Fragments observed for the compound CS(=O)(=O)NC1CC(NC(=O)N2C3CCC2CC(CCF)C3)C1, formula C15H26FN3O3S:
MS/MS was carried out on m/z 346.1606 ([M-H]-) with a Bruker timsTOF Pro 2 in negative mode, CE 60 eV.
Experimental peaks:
• x=63.962 y=2 O2S-
• x=66.035 y=2 C4H4N-
• x=76.970 y=2 CHO2S-
• x=78.974 y=60 HNO2S-
• x=93.997 y=100 CH4NO2S-
• x=103.994 y=6
• x=120.013 y=3 C3H6NO2S-
• x=146.027 y=7 C5H8NO2S-
